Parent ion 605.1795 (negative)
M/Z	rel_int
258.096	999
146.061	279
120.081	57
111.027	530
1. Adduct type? [2M-H]-
2. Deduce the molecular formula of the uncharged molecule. C16H17NO3S
3. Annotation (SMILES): Cc1cc(C(=O)Nc2cccc(C(C)C(=O)O)c2)sc1C
4. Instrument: Bruker timsTOF Pro 2
5. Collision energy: 60 eV
6. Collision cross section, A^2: 252.8
